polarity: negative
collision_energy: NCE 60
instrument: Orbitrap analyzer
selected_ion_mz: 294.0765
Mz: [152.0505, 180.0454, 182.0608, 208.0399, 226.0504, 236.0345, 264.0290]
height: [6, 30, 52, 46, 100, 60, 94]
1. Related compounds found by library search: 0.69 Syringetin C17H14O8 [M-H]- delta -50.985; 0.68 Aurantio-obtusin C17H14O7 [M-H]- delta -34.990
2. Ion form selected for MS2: [M-H]-
3. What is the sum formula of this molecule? C17H13NO4
4. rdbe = 12
5. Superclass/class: Alkaloids and derivatives / Aristolactams
6. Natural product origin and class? Alkaloids; Tyrosine alkaloids
7. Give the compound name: Piperolactam D
8. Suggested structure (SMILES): COc1c(OC)c(O)c2c3c(cc4ccccc42)NC(=O)c13
